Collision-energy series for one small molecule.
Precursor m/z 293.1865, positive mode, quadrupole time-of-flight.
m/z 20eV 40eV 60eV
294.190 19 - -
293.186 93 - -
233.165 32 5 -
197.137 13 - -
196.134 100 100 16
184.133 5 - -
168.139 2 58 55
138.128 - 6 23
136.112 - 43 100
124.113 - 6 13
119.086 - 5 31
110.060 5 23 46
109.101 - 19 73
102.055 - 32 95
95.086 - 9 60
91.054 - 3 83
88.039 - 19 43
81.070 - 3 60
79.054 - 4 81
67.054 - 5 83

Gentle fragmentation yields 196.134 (C11H18NO2+) as the main ion, while stronger fragmentation makes 136.112 (C9H14N+) the main ion.
Which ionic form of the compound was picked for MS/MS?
[M+H]+
For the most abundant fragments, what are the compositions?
233.165 C14H21N2O+, 196.134 C11H18NO2+, 168.139 C10H18NO+, 138.128 C9H16N+, 136.112 C9H14N+, 124.113 C8H14N+, 119.086 C9H11+, 110.060 C6H8NO+
Which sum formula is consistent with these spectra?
C16H24N2O3
Enter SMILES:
C1(C(=O)OC)CC2CCCCC2N1Cc1ncc(CC)o1
